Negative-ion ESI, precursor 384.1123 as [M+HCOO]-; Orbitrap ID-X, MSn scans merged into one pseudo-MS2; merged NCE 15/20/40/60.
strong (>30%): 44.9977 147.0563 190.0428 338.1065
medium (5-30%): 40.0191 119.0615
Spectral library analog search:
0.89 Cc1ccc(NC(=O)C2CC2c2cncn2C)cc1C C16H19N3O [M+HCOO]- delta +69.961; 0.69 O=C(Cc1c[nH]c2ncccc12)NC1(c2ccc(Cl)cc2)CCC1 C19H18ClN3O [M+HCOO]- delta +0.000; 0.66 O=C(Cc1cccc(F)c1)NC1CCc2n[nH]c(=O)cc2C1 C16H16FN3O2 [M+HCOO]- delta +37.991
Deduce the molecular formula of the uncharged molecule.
C19H18ClN3O
Assign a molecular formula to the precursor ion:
C20H19ClN3O3-
Write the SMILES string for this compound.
C(=O)(NC(C)c1cccnc1)c1cc(-c2ccc(Cl)cc2)cn1C
Exam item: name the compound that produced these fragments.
4-(4-CHLOROPHENYL)-1-METHYL-N-[1-(PYRIDIN-3-YL)ETHYL]-1H-PYRROLE-2-CARBOXAMIDE
